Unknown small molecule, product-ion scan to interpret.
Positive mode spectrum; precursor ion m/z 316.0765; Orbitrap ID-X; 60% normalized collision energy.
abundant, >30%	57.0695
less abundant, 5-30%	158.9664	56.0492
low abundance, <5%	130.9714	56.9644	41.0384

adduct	[M+H]+
formula	C14H18ClNO3S
smiles	CC(C)(C)C(=O)N1CC(S(=O)(=O)c2ccc(Cl)cc2)C1
